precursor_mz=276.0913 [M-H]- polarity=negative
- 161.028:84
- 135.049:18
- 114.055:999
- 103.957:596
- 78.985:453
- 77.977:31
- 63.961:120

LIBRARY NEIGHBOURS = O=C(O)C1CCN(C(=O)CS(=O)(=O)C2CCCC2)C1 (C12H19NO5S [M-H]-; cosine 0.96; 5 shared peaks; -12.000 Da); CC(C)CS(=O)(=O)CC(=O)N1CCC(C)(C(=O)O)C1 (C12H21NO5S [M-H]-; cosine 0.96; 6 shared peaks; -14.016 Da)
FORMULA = C11H19NO5S
PRECURSOR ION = C11H18NO5S-
FRAGMENTS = 161.028 C6H9O3S-, 114.055 C5H8NO2-, 103.957 C2O3S-, 78.985 CH3O2S-, 77.977 CH2O2S-, 63.961 O2S-
RDBE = 3
GROUPS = carboxylic acid, amide, sulfone, pyrrolidine
NAME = 1-[2-(2-methylpropanesulfonyl)acetyl]pyrrolidine-3-carboxylic acid
SMILES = N1(C(=O)CS(=O)(=O)CC(C)C)CCC(C(=O)O)C1
INSTRUMENT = Bruker timsTOF Pro 2
COLLISION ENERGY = 60 eV
CCS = 173.8
